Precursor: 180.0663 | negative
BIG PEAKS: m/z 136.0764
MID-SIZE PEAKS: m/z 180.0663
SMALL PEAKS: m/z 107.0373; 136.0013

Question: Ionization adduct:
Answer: [M-H]-
Question: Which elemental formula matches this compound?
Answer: C9H11NO3
Question: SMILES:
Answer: n1(C)cc(C(=O)O)cc(CC)c1=O
Question: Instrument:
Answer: Orbitrap ID-X
Question: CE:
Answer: 20% (normalized)
